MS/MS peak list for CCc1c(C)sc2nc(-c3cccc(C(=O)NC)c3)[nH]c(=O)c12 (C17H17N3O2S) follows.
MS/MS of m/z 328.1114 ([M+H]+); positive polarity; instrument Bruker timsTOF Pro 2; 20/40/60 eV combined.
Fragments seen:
major [>30%] at m/z 135.054 / 328.112 [C17H18N3O2S+].
moderate [5-30%] at m/z 91.054 / 104.050 [C7H6N+] / 106.065 [C7H8N+] / 131.061 / 140.053 / 161.071 / 168.048 / 269.074 [C15H13N2OS+] / 271.090 [C15H15N2OS+] / 297.068 [C16H13N2O2S+].
